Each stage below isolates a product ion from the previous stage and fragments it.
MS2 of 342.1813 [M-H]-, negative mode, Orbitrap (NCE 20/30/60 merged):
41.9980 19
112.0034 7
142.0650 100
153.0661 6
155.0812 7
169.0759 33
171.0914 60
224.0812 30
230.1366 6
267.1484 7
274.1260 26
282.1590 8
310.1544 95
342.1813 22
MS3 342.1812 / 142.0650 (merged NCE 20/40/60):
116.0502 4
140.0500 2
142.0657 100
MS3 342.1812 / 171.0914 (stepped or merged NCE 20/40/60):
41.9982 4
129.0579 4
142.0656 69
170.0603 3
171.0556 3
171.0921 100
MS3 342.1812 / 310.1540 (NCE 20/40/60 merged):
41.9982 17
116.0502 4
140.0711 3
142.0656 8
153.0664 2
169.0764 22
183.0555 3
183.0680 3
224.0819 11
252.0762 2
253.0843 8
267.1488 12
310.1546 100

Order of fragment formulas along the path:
C19H24N3O3-, minus C11H11N2 gives C8H13NO3-
C19H24N3O3-, minus CH4O gives C18H20N3O2-
1. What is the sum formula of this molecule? C19H25N3O3
2. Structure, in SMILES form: [nH]1c2c(c3ccccc13)CCN(C(=O)NC(CC(C)C)C(=O)OC)C2
